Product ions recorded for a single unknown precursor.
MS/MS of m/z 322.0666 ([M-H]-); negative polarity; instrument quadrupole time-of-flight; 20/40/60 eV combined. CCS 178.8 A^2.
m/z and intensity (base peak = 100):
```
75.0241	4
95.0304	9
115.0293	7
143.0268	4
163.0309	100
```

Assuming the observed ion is [M-H]-, M is 322.0666 + 1.0073 = 323.0739 Da.
Mass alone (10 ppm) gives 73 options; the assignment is C14H14FN3O3S, error -0.4 ppm, RDBE 9.
Peak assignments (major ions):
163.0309 C8H4FN2O-, loss of C6H9NO2S
115.0293 C7H3N2-, loss of C7H10FNO3S
95.0304 C6H4F-, loss of C8H9N3O3S
75.0241 C6H3-, loss of C8H10FN3O3S
Conclusion: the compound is O=C(NCc1noc(-c2ccccc2F)n1)C1(O)CCSC1, formula C14H14FN3O3S.
